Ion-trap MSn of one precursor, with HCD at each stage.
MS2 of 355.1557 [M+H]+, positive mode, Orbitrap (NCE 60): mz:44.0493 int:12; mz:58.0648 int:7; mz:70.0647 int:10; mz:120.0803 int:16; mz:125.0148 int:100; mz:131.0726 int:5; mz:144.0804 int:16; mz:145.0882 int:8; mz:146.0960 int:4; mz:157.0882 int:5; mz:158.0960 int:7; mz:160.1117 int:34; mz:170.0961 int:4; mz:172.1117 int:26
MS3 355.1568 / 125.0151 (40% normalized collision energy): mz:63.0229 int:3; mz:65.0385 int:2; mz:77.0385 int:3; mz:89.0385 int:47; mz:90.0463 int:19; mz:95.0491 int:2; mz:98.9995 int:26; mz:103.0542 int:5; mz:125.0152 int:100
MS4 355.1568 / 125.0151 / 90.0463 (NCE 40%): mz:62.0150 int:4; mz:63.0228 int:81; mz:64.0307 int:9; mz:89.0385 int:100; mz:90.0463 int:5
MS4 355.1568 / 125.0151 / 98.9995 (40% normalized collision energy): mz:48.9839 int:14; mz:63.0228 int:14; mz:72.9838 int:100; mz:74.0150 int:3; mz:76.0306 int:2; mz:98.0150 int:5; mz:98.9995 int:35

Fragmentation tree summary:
C21H24ClN2O+, minus C14H18N2O gives C7H6Cl+, minus Cl gives C7H6+
C21H24ClN2O+, minus C14H18N2O gives C7H6Cl+, minus C2H2 gives C5H4Cl+
Q: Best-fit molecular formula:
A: C21H23ClN2O
Q: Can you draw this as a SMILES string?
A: Cc1ccc2c(c1)C1CN(C)CCC1N2C(=O)Cc1ccc(Cl)cc1
